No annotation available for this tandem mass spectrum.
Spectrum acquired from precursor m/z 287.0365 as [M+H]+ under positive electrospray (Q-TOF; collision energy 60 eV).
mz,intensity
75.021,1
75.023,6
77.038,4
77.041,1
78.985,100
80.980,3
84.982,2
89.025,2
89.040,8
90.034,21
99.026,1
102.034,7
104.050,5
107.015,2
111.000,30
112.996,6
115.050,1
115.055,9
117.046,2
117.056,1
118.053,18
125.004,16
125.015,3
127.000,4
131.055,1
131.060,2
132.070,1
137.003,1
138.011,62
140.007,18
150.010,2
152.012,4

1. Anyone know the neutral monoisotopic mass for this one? 286.0291
2. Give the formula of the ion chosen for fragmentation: C10H12ClN4O2S+
3. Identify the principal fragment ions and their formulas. 111.000 C6H4Cl+; 78.985 CH3O2S+; 75.023 C6H3+
4. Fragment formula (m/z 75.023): C6H3+
5. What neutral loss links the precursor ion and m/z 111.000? C4H8N4O2S
6. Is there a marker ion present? 125.015 = chlorobenzyl, 77.038 = phenyl
7. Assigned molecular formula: C10H11ClN4O2S
8. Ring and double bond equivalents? 7
9. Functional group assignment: sulfone; benzene ring; aryl chloride
10. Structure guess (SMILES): CS(=O)(=O)CCn1nnc(-c2ccc(Cl)cc2)n1
11. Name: 5-(4-chlorophenyl)-2-(2-methanesulfonylethyl)-2H-1,2,3,4-tetrazole
